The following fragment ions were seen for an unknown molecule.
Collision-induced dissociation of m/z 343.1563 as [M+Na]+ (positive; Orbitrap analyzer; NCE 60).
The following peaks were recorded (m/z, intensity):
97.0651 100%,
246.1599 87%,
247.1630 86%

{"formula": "C16H24N4OS", "smiles": "Cc1csc(C(C)(C)NC(=O)c2cc(C)n(C(C)(C)C)n2)n1", "name": "1-tert-butyl-5-methyl-N-[2-(4-methyl-1,3-thiazol-2-yl)propan-2-yl]-1H-pyrazole-3-carboxamide"}
